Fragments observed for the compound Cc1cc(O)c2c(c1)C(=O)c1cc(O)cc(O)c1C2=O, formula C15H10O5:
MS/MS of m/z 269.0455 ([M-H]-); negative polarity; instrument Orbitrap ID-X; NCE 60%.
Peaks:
strong (>30%): 225.055 [C14H9O3-] 241.050 [C14H9O4-] 197.060 [C13H9O2-] 182.037 [C12H6O2-]
medium (5-30%): 224.047 [C14H8O3-] 181.065 [C13H9O-] 210.032 [C13H6O3-] 240.042 [C14H8O4-] 185.060 [C12H9O2-] 180.058 [C13H8O-] 269.045 [C15H9O5-] 213.055 [C13H9O3-]
